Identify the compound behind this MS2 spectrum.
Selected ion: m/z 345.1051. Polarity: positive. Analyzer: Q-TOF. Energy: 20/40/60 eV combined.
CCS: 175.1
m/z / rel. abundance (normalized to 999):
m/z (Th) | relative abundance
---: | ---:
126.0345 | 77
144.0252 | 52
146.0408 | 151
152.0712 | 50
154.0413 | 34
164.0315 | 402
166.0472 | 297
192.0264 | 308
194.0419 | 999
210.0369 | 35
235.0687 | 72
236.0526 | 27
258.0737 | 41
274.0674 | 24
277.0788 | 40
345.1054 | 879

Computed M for [M+H]+: 345.1051 - 1.0073 = 344.0978
Elemental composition C18H14F2N2O3 (+1.7 ppm, RDBE 12), picked from 92 formulas within 10 ppm.
Consistent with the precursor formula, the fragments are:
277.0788 C14H11F2N2O2+, loss of C4H4O
235.0687 C12H9F2N2O+, loss of C6H6O2
194.0419 C10H6F2NO+, loss of C8H9NO2
192.0264 C10H4F2NO+, loss of C8H11NO2
166.0472 C9H6F2N+, loss of C9H9NO3
164.0315 C9H4F2N+, loss of C9H11NO3
Record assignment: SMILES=O=C(c1cnc2c(F)ccc(F)c2c1)N1CCOC(c2ccco2)C1; formula=C18H14F2N2O3
